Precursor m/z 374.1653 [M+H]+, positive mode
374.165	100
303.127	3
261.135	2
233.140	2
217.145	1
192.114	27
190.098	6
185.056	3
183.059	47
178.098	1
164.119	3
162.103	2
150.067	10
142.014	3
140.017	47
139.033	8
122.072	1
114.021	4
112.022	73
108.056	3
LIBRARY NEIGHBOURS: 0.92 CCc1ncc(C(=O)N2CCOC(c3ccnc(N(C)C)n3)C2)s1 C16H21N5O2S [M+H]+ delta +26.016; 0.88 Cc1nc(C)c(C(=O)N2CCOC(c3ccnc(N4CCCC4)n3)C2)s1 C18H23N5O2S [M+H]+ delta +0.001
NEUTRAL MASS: 373.1572
FORMULA: C18H23N5O2S
FRAGMENTS: 192.114 C10H14N3O+; 183.059 C8H11N2OS+; 150.067 C7H8N3O+; 140.017 C6H6NOS+; 112.022 C5H6NS+
SMILES: CCc1ncc(C(=O)N2CCOC(c3ccnc(N4CCCC4)n3)C2)s1
NAME: 4-(2-ethyl-1,3-thiazole-5-carbonyl)-2-[2-(pyrrolidin-1-yl)pyrimidin-4-yl]morpholine
INSTRUMENT: Bruker timsTOF Pro 2
COLLISION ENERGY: 20/40/60 eV combined
CCS: 192.7
